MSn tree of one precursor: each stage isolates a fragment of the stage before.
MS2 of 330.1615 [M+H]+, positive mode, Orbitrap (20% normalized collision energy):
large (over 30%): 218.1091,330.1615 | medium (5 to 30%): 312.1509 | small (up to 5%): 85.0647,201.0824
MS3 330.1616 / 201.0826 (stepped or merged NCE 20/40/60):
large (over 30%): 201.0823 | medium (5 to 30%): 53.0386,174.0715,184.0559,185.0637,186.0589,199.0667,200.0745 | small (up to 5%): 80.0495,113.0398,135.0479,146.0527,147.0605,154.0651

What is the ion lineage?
C18H21FN3O2+, minus C6H11NO2 gives C12H10FN2+
{"formula": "C18H20FN3O2", "smiles": "O=C(Nc1nn(-c2ccc(F)cc2)c2c1CCC2)C1CCOCC1"}
